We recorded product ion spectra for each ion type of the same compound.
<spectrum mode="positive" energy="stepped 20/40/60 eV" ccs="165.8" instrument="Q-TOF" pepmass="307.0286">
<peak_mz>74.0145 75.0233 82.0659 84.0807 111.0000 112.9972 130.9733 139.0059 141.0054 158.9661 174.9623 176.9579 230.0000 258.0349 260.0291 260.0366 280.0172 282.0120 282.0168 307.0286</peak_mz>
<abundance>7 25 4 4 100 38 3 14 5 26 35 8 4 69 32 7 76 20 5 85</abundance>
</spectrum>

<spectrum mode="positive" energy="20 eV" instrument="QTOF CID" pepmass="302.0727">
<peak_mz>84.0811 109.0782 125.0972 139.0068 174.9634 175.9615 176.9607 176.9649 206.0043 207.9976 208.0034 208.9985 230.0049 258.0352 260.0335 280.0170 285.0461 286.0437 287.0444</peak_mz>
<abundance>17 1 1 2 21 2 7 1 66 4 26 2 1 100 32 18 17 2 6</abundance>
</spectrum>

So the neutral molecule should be 284.0394 from 307.0286 as [M+Na]+; 284.0389 from 302.0727 as [M+NH4]+.
Composition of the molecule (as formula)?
C12H13ClN2O2S
Propose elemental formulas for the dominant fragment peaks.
from the [M+Na]+ precursor, 280.0172 C11H12ClNNaO2S+, 258.0349 C11H13ClNO2S+, 174.9623 C6H4ClO2S+, 158.9661 C6H4ClOS+, 111.0000 C6H4Cl+
Can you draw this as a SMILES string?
CN(C1(C#N)CCC1)S(=O)(=O)c1ccccc1Cl
Which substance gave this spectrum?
2-chloro-N-(1-cyanocyclobutyl)-N-methylbenzene-1-sulfonamide
